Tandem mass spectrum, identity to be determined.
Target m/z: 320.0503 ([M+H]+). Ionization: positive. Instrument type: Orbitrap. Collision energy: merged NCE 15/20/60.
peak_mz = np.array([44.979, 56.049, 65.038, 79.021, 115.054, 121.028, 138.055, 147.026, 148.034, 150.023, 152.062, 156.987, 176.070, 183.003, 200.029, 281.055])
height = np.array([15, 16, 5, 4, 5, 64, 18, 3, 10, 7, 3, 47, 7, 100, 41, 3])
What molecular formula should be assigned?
C16H14ClNO2S
Can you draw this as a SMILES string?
O=C1NC(CCSc2ccc(Cl)cc2)Oc2ccccc21
